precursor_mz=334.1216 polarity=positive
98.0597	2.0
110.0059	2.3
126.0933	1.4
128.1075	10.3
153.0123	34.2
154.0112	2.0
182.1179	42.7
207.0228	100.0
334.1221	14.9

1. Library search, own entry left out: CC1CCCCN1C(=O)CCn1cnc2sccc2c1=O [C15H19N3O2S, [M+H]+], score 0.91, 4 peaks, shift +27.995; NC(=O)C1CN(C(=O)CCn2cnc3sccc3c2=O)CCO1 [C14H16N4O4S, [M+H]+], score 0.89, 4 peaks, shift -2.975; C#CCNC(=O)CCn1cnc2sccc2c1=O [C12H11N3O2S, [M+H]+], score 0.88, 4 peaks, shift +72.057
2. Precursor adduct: [M+H]+
3. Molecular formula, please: C16H19N3O3S
4. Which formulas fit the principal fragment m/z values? 207.0228 C9H7N2O2S+, 182.1179 C10H16NO2+, 153.0123 C6H5N2OS+
5. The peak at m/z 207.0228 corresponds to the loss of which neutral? C7H13NO
6. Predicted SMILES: c1nc2sccc2c(=O)n1CCC(=O)N1CCOC2CCCC21
7. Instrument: Bruker timsTOF Pro 2
8. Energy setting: stepped 20/40/60 eV
9. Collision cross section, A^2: 179.3
